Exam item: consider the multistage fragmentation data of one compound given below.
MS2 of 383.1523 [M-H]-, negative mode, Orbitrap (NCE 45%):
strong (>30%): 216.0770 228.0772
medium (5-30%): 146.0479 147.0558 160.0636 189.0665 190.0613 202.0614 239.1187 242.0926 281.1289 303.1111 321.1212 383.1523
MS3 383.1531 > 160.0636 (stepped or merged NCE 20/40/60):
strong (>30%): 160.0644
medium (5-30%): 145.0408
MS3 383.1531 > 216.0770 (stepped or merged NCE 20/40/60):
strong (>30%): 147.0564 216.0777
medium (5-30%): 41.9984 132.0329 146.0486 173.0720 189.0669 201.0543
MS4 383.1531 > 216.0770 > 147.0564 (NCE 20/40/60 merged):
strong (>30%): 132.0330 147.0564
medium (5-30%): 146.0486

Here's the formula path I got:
C20H20FN4O3- -(C11H12FN2O2)-> C9H8N2O-
C20H20FN4O3- -(C9H10FNO)-> C11H10N3O2- -(C3H3NO)-> C8H7N2O-
formula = C20H21FN4O3
name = 6-[4-(4-fluoro-2-methoxyphenyl)piperazine-1-carbonyl]-1-methyl-2,3-dihydro-1H-1,3-benzodiazol-2-one
smiles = COc1cc(F)ccc1N1CCN(C(=O)c2ccc3[nH]c(=O)n(C)c3c2)CC1
